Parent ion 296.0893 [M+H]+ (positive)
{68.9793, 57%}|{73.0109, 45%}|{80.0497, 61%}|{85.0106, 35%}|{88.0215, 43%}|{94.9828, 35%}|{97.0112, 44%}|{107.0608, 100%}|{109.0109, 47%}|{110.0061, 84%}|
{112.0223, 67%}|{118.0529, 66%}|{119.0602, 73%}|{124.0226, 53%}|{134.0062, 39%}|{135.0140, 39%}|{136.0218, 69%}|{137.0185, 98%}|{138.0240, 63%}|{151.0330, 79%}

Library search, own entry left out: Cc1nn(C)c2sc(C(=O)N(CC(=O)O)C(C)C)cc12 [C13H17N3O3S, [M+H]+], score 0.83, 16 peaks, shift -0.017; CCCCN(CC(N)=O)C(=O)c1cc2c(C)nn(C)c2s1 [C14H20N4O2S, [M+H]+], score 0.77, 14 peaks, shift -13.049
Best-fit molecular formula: C13H17N3OS2
Annotate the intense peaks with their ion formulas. 151.0330 C7H7N2S+, 136.0218 C7H6NS+, 110.0061 C5H4NS+
What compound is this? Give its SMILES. Cc1nn(C)c2sc(C(=O)N3CCCSCC3)cc12
Which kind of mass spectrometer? Bruker timsTOF Pro 2
CE: 60 eV
Collision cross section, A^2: 171.8
